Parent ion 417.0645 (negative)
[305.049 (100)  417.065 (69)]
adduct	[M-H]-
neutral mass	418.0711
candidate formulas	C12H19F5O8S (-0.7 ppm), C19H13F3N4O2S (+1.5 ppm), C21H11F5N2O2 (-5.5 ppm), C12H14F4N4O8 (-7.2 ppm), C13H24ClF4O4PS (-9.5 ppm); 288 CHNOPSFCl formulas within 10 ppm
formula	C19H13F3N4O2S
fragments	305.049 C16H9N4OS-
groups	benzene ring, thiophene, pyrimidine, trifluoromethyl
smiles	Cc1c(-c2ccccc2)sc2nc(-c3cnc(OCC(F)(F)F)cn3)[nH]c(=O)c12
name	5-methyl-6-phenyl-2-[5-(2,2,2-trifluoroethoxy)pyrazin-2-yl]-3H,4H-thieno[2,3-d]pyrimidin-4-one
instrument	Bruker timsTOF Pro 2
collision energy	20/40/60 eV combined
ccs	202.9
